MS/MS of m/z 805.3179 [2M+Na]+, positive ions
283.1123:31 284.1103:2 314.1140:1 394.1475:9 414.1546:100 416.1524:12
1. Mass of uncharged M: 391.1642
2. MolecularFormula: C19H23F2N5S
3. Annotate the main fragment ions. 414.1546 C19H23F2N5NaS+, 394.1475 C19H22FN5NaS+
4. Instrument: Bruker timsTOF Pro 2
5. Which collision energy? 60 eV
6. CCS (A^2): 285.0
